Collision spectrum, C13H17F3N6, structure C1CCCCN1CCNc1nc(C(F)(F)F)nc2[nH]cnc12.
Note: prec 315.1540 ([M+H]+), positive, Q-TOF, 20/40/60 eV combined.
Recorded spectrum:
> 30 %:
230.065; 315.155
5–30 %:
112.113; 119.036; 160.063; 183.049; 210.059
≤ 5 %:
145.052; 157.033; 190.053
Collision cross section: 164.8
